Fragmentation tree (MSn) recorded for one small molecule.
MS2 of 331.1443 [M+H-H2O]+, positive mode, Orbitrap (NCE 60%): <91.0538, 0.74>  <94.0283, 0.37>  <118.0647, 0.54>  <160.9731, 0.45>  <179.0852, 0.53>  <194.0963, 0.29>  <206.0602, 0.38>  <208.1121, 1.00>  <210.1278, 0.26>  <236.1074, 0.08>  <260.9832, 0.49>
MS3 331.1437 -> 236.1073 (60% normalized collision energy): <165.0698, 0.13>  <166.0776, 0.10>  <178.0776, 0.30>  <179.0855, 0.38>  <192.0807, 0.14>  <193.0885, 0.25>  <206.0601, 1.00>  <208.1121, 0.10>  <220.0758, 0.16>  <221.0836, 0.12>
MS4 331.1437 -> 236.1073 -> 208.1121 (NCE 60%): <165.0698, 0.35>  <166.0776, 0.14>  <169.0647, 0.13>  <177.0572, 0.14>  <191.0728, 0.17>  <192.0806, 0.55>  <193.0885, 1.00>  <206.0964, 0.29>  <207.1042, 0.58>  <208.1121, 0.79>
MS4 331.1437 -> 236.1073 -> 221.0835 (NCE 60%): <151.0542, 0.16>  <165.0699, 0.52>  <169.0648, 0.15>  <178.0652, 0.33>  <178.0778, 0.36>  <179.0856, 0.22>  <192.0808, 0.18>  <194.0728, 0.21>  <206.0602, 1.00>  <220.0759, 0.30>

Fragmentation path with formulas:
C21H19N2O2+ -(C5H5NO)-> C16H14NO+ -(CO)-> C15H14N+
C21H19N2O2+ -(C5H5NO)-> C16H14NO+ -(CH3)-> C15H11NO+
1. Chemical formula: C21H20N2O3
2. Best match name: N'-(2-furylmethylene)-2-hydroxy-2,2-bis(4-methylphenyl)acetohydrazide
3. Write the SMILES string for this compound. c1cc(C(O)(C(=O)NN=Cc2ccco2)c2ccc(C)cc2)ccc1C
